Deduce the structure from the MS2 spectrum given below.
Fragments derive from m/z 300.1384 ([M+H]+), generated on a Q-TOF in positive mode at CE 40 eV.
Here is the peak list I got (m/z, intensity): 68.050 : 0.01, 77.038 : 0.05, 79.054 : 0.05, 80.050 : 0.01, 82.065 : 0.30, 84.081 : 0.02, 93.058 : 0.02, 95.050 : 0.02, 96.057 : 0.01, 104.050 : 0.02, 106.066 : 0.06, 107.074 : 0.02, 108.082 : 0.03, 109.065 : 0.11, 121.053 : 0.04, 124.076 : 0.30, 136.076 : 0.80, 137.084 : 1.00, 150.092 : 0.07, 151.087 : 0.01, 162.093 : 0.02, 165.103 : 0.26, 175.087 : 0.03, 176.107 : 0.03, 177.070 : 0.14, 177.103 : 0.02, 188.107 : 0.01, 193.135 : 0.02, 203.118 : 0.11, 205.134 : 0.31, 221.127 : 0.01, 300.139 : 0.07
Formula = C13H21N3O3S
Groups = methoxy, tertiary amine, sulfonamide, pyridine, pyrrolidine
Smiles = CNS(=O)(=O)C1CCN(Cc2cc(OC)cc(C)n2)C1
Name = 1-[(4-methoxy-6-methylpyridin-2-yl)methyl]-N-methylpyrrolidine-3-sulfonamide
